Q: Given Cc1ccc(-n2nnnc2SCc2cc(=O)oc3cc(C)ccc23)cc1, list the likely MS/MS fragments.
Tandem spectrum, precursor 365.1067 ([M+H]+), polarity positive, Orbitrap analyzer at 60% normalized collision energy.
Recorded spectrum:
Peak m/z | 44.9792 | 103.0539 | 105.0695 | 133.0645 | 134.0182 | 135.0261 | 149.0417 | 177.0369
int | 20 | 27 | 51 | 19 | 55 | 51 | 100 | 39
assignment | CHS+ | C8H7+ | - | C9H9O+ | - | - | C9H9S+ | C10H9OS+
